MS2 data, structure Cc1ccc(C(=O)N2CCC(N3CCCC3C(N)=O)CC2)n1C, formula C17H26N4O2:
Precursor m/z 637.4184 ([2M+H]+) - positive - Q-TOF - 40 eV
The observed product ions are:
+, ≤ 5 % | 274.1897 [C16H24N3O+]
++, 5–30 % | 122.0598 [C7H8NO+]
+++, > 30 % | 319.2129 [C17H27N4O2+]
CCS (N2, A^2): 248.8
